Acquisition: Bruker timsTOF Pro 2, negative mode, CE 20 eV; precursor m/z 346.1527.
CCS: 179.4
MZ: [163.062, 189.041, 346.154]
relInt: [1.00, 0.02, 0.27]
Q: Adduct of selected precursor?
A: [M-H]-
Q: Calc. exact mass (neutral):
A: 347.1594
Q: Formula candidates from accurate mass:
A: C9H18F5N9 (-1.6 ppm), C16H21N5O4 (+1.8 ppm), C11H21F4N5O3 (+5.5 ppm), C13H27F2NO5S (+6.3 ppm), C13H22F5N3O2 (-9.3 ppm); 46 CHNOPSFCl formulas within 10 ppm
Q: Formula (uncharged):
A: C16H21N5O4
Q: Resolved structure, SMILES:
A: O=C(NCc1nc(-c2ccco2)n[nH]1)NC1CC(O)C12CCOCC2
